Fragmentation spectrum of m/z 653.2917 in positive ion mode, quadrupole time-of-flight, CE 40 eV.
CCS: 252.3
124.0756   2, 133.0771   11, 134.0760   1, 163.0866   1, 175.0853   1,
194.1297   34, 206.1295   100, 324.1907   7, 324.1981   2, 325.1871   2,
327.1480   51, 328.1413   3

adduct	[2M+H]+
neutral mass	326.1413
formula	C14H22N4O3S
smiles	CN1C(=O)CCC(CNS(=O)(=O)C2CC2)C1c1cnn(C)c1
